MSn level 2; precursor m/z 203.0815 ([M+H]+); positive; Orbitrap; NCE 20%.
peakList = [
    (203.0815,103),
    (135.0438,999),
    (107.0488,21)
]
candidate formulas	C11H10N2O2 (0.0 ppm), C8H14ClF3 (+3.0 ppm), C6H11ClN6 (+4.2 ppm), C6H13F3N2S (-4.6 ppm)
formula	C11H10N2O2
groups	carboxylic acid, benzene ring
name	2,3-dimethylquinoxaline-6-carboxylic acid
smiles	Cc1nc2ccc(C(=O)O)cc2nc1C
